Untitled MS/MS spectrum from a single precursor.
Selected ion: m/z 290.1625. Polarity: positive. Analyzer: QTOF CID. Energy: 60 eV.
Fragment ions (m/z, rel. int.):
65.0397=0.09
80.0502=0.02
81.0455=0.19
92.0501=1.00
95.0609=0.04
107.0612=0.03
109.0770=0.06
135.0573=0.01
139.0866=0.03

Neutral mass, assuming [M+H]+: 290.1625 - 1.0073 = 289.1552 Da.
formula_candidates=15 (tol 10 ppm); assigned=C14H19N5O2; error=+4.7 ppm; rdbe=8
Observed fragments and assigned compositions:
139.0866 C7H11N2O+, loss of C7H9N3O
109.0770 C6H9N2+, loss of C8H11N3O2
95.0609 C5H7N2+, loss of C9H13N3O2
92.0501 C6H6N+, loss of C8H14N4O2
81.0455 C4H5N2+, loss of C10H15N3O2
Our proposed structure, COCCn1cc(CNC(=O)NCc2ccccn2)cn1, matches the formula C14H19N5O2.
